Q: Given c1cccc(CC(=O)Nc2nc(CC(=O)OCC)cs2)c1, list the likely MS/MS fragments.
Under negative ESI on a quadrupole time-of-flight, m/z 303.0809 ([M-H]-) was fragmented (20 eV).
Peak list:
HIGH [> 30 %]: 303.081 / 185.039 | MID [5–30 %]: 138.997 / 117.035 | LOW [≤ 5 %]: 158.028 / 159.056
